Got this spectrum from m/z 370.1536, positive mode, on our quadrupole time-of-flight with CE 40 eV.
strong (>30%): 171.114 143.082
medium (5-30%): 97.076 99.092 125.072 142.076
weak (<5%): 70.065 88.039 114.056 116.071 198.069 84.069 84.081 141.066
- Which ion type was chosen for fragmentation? [M+H]+
- What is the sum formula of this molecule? C17H24ClN3O4
- What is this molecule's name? ethyl 4-({[2-(4-chlorophenoxy)ethyl]carbamoyl}methyl)piperazine-1-carboxylate
- In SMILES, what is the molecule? CCOC(=O)N1CCN(CC(=O)NCCOc2ccc(Cl)cc2)CC1
